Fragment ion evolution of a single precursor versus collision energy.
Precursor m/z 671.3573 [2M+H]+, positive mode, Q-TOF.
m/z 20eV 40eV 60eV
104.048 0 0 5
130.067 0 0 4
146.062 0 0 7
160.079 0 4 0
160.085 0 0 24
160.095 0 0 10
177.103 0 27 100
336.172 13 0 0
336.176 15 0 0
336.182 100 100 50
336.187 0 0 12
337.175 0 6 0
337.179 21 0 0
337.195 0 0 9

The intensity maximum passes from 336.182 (C19H22N5O+) at low energy to 177.103 (C10H13N2O+) at high energy.
- Peak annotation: 336.182 C19H22N5O+; 177.103 C10H13N2O+; 160.085 C9H10N3+
- Give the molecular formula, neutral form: C19H21N5O
- Assigned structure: Cc1cc(C)c(C#N)c(NCC2CC(=O)N(C)C2c2cccnc2)n1
